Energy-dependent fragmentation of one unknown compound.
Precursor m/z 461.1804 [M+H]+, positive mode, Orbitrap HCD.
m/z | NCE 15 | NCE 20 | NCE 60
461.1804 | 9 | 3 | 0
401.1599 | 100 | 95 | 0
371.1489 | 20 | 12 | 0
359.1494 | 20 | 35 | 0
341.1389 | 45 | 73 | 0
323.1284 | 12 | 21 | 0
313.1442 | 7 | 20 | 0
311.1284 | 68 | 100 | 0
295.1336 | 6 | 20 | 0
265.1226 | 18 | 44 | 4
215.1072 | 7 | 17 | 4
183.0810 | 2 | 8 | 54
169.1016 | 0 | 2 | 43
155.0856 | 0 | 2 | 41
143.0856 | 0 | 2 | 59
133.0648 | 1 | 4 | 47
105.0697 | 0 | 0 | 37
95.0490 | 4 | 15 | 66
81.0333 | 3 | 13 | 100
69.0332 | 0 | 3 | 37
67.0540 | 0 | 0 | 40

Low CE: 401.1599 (C22H25O7+) most intense. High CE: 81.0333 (C5H5O+) most intense.
Formula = C24H28O9
Np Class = Terpenoids; Diterpenoids
Smiles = CC(=O)OCC12C(=O)CC(C)C3(CC(c4ccoc4)OC3=O)C1CCC(OC(C)=O)C21CO1
Name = Teucryeminone
